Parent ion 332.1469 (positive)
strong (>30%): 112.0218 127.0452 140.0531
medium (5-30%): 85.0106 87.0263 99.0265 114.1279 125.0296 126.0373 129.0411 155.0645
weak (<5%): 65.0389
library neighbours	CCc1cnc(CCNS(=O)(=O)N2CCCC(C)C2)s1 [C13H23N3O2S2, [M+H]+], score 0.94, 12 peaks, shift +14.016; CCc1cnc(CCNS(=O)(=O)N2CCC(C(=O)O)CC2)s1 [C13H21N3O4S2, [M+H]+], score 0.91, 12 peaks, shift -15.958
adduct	[M+H]+
neutral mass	331.1388
candidate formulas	C10H22FN3O8 (+1.6 ppm), C14H25N3O2S2 (+2.4 ppm), C11H18FN7O4 (-2.4 ppm); 48 CHNOPSFCl formulas within 10 ppm
formula	C14H25N3O2S2
fragments	140.0531 C7H10NS+; 127.0452 C6H9NS+; 126.0373 C6H8NS+; 114.1279 C7H16N+; 112.0218 C5H6NS+
name	N-[2-(5-ethyl-1,3-thiazol-2-yl)ethyl]-3,5-dimethylpiperidine-1-sulfonamide
smiles	CCc1cnc(CCNS(=O)(=O)N2CC(C)CC(C)C2)s1
instrument	Bruker timsTOF Pro 2
collision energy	60 eV
ccs	178.4
